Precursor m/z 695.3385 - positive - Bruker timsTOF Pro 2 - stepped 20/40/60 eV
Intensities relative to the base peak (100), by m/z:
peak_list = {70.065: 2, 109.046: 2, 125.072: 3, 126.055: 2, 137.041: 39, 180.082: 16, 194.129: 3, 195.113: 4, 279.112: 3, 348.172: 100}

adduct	[2M+H]+
formula	C18H22FN3O3
precursor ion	C36H45F2N6O6+
fragments	348.172 C18H23FN3O3+; 195.113 C10H15N2O2+; 194.129 C10H16N3O+; 180.082 C10H11FNO+
groups	amide, lactam, benzene ring, aryl fluoride
name	N-{2-[(1-cyclopropyl-5-oxopyrrolidin-3-yl)formamido]ethyl}-3-fluoro-4-methylbenzamide
smiles	Cc1ccc(C(=O)NCCNC(=O)C2CC(=O)N(C3CC3)C2)cc1F
